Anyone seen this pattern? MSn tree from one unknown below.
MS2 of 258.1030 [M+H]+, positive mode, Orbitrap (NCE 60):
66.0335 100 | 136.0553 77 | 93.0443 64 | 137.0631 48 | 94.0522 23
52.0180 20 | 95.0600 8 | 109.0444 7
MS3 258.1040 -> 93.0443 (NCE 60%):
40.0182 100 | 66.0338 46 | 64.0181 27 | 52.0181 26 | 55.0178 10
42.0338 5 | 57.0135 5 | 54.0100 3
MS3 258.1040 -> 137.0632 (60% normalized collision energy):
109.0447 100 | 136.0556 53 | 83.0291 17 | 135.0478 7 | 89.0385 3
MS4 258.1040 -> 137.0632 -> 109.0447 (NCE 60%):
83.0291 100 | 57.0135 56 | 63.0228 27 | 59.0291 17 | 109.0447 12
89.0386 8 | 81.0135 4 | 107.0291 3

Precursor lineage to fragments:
C14H13FN3O+ -(C9H8FNO)-> C5H5N2+
C14H13FN3O+ -(C6H5N2O)-> C8H8FN+ -(CH2N)-> C7H6F+
Formula	C14H12FN3O
Smiles	Cc1cc(C(=O)N2CCc3cc(F)ccc32)ncn1
